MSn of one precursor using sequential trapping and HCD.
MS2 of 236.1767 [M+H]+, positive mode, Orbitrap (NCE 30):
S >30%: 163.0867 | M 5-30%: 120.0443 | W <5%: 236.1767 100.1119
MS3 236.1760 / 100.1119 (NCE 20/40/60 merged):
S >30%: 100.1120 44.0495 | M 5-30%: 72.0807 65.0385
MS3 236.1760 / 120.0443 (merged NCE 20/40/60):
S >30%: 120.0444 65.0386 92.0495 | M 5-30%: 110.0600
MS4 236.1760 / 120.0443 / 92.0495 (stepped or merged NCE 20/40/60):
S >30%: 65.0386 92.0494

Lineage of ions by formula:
C13H22N3O+, minus C7H8N2O gives C6H14N+
C13H22N3O+, minus C6H16N2 gives C7H6NO+, minus CO gives C6H6N+
formula: C13H21N3O
smiles: c1cc(C(=O)NCCN(CC)CC)ccc1N
name: Procainamide
